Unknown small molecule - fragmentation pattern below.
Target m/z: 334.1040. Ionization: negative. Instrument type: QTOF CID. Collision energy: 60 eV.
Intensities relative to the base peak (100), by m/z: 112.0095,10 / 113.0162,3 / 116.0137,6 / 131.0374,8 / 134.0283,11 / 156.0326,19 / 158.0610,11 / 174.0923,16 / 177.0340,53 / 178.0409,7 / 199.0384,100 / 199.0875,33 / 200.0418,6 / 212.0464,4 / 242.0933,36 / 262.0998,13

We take [M-H]-, so the intact neutral weighs 334.1040 + 1.0073 = 335.1113 Da.
Of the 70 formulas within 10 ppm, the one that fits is C16H18FN3O2S (+2.7 ppm, RDBE 9).
Main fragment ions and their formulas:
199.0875 C12H11N2O-, loss of C4H6FNOS
174.0923 C11H12NO-, loss of C5H5FN2OS
158.0610 C10H8NO-, loss of C6H9FN2OS
131.0374 C8H5NO-, loss of C8H12FN2OS
112.0095 C4H4N2S-, loss of C12H13FNO2
What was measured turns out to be Cc1cnc(NC(=O)c2ccc(NC(=O)CC(C)C)c(F)c2)s1, i.e. C16H18FN3O2S.
